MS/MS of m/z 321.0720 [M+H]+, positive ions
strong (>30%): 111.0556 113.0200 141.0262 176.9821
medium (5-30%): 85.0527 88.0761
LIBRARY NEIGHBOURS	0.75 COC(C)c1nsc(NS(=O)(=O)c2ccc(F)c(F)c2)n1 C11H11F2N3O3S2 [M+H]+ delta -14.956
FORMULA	C12H14F2N2O4S
FRAGMENTS	176.9821 C6H3F2O2S+; 113.0200 C6H3F2+; 111.0556 C5H7N2O+
GROUPS	lactam; methoxy; sulfonamide; benzene ring; aryl fluoride
SMILES	COCCN1CN(S(=O)(=O)c2ccc(F)c(F)c2)CC1=O
INSTRUMENT	Bruker timsTOF Pro 2
COLLISION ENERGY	40 eV
CCS	166.9
